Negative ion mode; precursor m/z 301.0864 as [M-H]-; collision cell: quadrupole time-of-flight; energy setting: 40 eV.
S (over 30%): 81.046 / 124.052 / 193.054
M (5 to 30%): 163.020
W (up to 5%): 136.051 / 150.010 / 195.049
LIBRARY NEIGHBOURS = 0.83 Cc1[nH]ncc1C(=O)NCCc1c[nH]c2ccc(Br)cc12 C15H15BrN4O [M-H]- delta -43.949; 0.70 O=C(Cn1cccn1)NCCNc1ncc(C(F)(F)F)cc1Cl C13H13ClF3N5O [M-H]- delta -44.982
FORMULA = C15H15ClN4O
SMILES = Cc1[nH]ncc1C(=O)NCCc1c[nH]c2ccc(Cl)cc12
